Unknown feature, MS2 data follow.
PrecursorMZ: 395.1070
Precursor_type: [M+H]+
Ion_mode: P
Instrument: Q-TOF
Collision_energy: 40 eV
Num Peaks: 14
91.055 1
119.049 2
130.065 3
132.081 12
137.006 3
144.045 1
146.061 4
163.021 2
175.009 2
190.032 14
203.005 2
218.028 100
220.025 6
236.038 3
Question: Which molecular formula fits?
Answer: C21H18N2O4S
Question: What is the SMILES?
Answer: C(=O)(O)C1Cc2ccccc2CN1C(=O)c1csc(-c2ccccc2OC)n1
